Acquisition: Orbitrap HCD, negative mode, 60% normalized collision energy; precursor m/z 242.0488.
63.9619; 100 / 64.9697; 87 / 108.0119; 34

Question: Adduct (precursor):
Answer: [M-H]-
Question: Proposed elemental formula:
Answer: C10H13NO4S
Question: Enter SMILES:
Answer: Cc1ccc(S(=O)(=O)N(C)C)cc1C(=O)O
